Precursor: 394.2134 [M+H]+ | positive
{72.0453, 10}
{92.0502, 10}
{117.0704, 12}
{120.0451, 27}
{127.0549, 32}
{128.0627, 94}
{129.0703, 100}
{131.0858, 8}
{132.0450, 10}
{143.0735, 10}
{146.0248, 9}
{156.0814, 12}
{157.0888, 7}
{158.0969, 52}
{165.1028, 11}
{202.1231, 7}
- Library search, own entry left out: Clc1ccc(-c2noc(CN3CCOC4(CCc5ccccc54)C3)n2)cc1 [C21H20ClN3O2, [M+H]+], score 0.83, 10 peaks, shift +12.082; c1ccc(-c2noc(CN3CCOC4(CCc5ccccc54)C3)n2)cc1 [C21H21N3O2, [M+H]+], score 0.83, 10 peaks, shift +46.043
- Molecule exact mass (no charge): 393.2052
- Assigned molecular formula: C23H27N3O3
- Predicted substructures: amide; tertiary amine; benzene ring; morpholine
- Structure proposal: C(=O)(CN1CCOC2(CCc3ccccc32)C1)Nc1cccc(C(=O)N(C)C)c1
- Instrument: Bruker timsTOF Pro 2
- Energy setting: 60 eV
- CCS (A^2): 202.8
